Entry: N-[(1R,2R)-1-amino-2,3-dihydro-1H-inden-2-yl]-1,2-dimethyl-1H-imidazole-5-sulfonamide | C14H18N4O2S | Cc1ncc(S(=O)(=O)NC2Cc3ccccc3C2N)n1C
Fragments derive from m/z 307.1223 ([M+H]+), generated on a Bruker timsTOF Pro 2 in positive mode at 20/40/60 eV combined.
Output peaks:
Product m/z, Intensity, Ion
81.0445, 11, C4H5N2+
95.0605, 20, C5H7N2+
96.0682, 34, C5H8N2+
97.0761, 53, C5H9N2+
103.0547, 14, C8H7+
111.0556, 8, 
130.0656, 100, C9H8N+
159.0230, 21, 
161.0383, 13, 
176.0494, 7, 
226.1341, 11, 
290.0968, 34, C14H16N3O2S+
Collision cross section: 171.6
